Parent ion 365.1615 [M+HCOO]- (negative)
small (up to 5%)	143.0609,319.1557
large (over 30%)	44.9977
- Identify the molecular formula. C19H20N4O
- Annotate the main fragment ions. 319.1557 C19H19N4O-
- Suggested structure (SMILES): CC(NC(=O)NCc1ccccc1-n1ccnc1)c1ccccc1
- Instrument: Orbitrap ID-X
- Collision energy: merged NCE 15/20/60
